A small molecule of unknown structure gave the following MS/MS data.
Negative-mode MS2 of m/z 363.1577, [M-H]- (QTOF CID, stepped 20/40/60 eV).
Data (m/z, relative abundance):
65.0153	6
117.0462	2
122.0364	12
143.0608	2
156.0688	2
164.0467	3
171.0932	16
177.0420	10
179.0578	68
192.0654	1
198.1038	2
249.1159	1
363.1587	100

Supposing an [M-H]- ion, M works out to 363.1577 + 1.0073 = 364.1650 Da.
10 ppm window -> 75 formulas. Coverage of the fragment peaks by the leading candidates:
C10H22FN10O2P +0.3 ppm, 92%
C19H20N6O2 +0.6 ppm, 92%
C16H21FN6O3 -2.6 ppm, 92%
Rather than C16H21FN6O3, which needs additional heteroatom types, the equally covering C19H20N6O2 is selected (+0.6 ppm, RDBE 13).
Consistent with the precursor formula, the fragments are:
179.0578 C7H7N4O2-, loss of C12H12N2
177.0420 C7H5N4O2-, loss of C12H14N2
171.0932 C11H11N2-, loss of C8H8N4O2
164.0467 C7H6N3O2-, loss of C12H13N3
122.0364 C5H4N3O-, loss of C14H15N3O
Explained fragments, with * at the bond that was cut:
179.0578 *N(*)c1c(C#N)c(=O)n(C)c(=O)n1C
177.0420 *N(*)c1c(C#N)c(=O)n(C)c(=O)n1C
164.0467 *c1c(C#N)c(=O)n(C)c(=O)n1C
Result: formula C19H20N6O2, SMILES Cn1c(N2CCC(c3nc4ccccc4[nH]3)CC2)c(C#N)c(=O)n(C)c1=O
